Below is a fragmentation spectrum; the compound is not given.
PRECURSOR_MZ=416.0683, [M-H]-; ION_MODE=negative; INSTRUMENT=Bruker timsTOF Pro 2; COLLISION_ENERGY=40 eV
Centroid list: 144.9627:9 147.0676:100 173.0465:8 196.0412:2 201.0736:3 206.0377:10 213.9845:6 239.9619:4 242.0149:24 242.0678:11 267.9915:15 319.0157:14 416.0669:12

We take [M-H]-, so the intact neutral weighs 416.0683 + 1.0073 = 417.0756 Da.
Neutral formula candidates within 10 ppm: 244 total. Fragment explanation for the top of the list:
C14H16FN5O7S +0.3 ppm, 100%
C18H17ClN5O3P -0.4 ppm, 100%
C19H17Cl2N5O2 -0.8 ppm, 100%
C10H21ClN7O5PS +1.1 ppm, 100%
C15H15ClF3N7S +1.3 ppm, 100%
Equal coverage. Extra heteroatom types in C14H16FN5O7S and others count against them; C19H17Cl2N5O2 stands (-0.8 ppm, RDBE 13).
Working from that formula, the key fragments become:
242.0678 C11H8N5O2-, loss of C8H8Cl2
242.0149 C11H10Cl2NO-, loss of C8H6N4O
239.9619 C10H4Cl2NO2-, loss of C9H12N4
213.9845 C9H6Cl2NO-, loss of C10H10N4O
206.0377 C11H9ClNO-, loss of C8H7ClN4O
173.0465 C8H5N4O-, loss of C11H11Cl2NO
147.0676 C7H7N4-, loss of C12H9Cl2NO2
144.9627 C6H3Cl2-, loss of C13H13N5O2
Structural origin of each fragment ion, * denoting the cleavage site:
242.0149 *C1CCCN1C(=O)c1ccc(Cl)c(Cl)c1
213.9845 *CCN(*)C(=O)c1ccc(Cl)c(Cl)c1
173.0465 *C(=O)Nc1ccc2nc(C)nn2c1
147.0676 *Nc1ccc2nc(C)nn2c1
The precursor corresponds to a C19H17Cl2N5O2 species with structure Cc1nc2ccc(NC(=O)C3CCCN3C(=O)c3ccc(Cl)c(Cl)c3)cn2n1.
